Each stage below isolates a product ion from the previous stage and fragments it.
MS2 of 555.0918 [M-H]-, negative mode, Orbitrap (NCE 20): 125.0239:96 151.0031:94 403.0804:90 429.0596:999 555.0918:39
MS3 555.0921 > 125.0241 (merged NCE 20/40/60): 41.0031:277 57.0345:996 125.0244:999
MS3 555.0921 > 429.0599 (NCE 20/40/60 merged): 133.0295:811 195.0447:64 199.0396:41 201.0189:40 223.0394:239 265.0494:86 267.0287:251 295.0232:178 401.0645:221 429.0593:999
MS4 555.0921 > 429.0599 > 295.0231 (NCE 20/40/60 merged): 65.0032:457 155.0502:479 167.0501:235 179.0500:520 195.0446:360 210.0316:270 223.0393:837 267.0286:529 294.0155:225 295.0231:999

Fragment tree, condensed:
C30H19O11- -(C24H14O8)-> C6H5O3-
C30H19O11- -(C6H6O3)-> C24H13O8- -(C8H6O2)-> C16H7O6-
MolecularFormula: C30H20O11. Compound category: Biflavonoids and polyflavonoids. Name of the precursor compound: 3'-Hydroxy-Volkensiflavon. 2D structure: O=C1c2c(O)cc(O)cc2OC(c2ccc(O)c(O)c2)C1c1c(O)cc(O)c2c(=O)cc(-c3ccc(O)cc3)oc12. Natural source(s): Garcinia nervosa.
